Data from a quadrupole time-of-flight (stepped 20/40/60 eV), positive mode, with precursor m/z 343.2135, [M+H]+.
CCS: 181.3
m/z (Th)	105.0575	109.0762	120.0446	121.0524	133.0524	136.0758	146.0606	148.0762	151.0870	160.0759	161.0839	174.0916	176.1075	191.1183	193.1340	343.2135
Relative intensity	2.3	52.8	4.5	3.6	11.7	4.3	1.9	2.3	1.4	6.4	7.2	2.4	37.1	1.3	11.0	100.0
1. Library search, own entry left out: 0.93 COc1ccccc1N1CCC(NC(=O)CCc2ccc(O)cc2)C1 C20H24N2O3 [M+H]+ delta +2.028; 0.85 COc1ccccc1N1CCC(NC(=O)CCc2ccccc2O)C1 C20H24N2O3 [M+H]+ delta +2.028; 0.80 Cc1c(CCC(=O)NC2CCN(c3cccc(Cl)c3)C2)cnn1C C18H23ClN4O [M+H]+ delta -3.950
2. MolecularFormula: C19H26N4O2
3. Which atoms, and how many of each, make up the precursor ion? C19H27N4O2+
4. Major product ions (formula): 193.1340 C11H17N2O+; 176.1075 C11H14NO+; 109.0762 C6H9N2+
5. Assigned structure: COc1ccccc1N1CCC(NC(=O)CCc2cnn(C)c2C)C1
